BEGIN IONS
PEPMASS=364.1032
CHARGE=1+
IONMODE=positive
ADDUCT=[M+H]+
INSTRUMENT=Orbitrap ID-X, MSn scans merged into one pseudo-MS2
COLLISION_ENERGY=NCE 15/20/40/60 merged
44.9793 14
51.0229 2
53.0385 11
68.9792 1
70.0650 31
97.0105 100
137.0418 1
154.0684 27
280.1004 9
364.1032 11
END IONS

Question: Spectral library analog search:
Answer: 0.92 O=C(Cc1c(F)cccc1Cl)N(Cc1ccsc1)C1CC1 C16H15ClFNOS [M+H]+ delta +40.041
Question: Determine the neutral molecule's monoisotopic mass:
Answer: 363.0963
Question: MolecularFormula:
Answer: C18H21NO3S2
Question: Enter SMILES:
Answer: CS(=O)(=O)c1ccc(CCC(=O)N(Cc2ccsc2)C2CC2)cc1
